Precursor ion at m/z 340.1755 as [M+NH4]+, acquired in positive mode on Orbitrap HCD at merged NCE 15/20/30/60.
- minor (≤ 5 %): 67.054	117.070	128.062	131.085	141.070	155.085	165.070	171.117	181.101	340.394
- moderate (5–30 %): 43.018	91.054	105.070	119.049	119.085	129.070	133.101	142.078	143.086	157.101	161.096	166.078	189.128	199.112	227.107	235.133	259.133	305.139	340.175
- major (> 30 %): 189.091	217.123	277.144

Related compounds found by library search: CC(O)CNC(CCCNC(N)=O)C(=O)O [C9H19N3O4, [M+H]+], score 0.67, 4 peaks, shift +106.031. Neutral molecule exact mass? 322.1416. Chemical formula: C17H22O6. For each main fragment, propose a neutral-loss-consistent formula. 305.139 C17H21O5+; 277.144 C16H21O4+; 259.133 C16H19O3+; 217.123 C14H17O2+; 199.112 C14H15O+; 189.091 C12H13O2+; 161.096 C11H13O+; 129.070 C10H9+. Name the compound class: Terpene lactones. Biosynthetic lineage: Terpenoids > Sesquiterpenoids. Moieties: ester; lactone; alcohol. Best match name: Solstitialin A 13-acetate. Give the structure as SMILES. C=C1CCC2C(OC(=O)C2(O)COC(C)=O)C2C(=C)C(O)CC12. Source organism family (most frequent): Asteraceae.
